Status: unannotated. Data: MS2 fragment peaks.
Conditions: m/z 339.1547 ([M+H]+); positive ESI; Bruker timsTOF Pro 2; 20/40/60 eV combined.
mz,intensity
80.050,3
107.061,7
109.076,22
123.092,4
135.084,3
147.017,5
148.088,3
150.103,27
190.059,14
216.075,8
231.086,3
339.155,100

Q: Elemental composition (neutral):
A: C15H17F3N6
Q: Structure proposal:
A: c1(C)cnc(C)c(N2CCN(c3nccc(C(F)(F)F)n3)CC2)n1
